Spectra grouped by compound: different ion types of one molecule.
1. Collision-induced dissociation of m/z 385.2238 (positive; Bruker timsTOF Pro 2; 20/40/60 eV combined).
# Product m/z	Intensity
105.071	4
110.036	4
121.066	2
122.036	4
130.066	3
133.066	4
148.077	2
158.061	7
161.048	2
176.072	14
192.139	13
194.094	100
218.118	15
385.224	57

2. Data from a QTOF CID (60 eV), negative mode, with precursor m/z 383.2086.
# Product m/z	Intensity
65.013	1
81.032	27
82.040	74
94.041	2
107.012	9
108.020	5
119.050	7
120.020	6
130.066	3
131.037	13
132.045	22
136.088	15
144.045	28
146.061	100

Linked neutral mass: 384.2165 from 385.2238 as [M+H]+, 384.2159 from 383.2086 as [M-H]-
Q: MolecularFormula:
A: C21H28N4O3
Q: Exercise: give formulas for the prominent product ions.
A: from the [M+H]+ precursor, 218.118 C13H16NO2+, 194.094 C9H12N3O2+, 192.139 C12H18NO+, 176.072 C10H10NO2+, 158.061 C10H8NO+
Q: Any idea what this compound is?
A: N-{1-[(oxolan-3-yl)methyl]-1H-pyrazol-5-yl}-6-propoxy-1,2,3,4-tetrahydroisoquinoline-2-carboxamide
Q: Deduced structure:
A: C1OCCC1Cn1nccc1NC(=O)N1CCc2cc(OCCC)ccc2C1
